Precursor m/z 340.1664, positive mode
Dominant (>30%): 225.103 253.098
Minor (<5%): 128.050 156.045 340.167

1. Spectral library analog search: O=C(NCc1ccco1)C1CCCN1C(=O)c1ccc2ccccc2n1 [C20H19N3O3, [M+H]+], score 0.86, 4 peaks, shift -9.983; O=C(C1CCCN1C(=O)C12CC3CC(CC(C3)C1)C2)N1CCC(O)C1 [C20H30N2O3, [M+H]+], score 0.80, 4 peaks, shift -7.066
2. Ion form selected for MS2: [M+H]+
3. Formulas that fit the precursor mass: C14H24F3N3OS (-0.3 ppm), C19H21N3O3 (+2.5 ppm), C9H19F6N7 (-4.4 ppm), C14H22ClN7O (+5.0 ppm); 44 CHNOPSFCl formulas within 10 ppm
4. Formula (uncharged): C19H21N3O3
5. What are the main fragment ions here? 253.098 C15H13N2O2+; 225.103 C14H13N2O+
6. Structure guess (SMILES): O=C(C1CCCN1C(=O)c1nccc2ccccc12)N1CCOCC1
7. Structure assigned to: 1-[2-(morpholine-4-carbonyl)pyrrolidine-1-carbonyl]isoquinoline
8. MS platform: Bruker timsTOF Pro 2
9. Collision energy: 20 eV
10. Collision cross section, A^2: 179.4
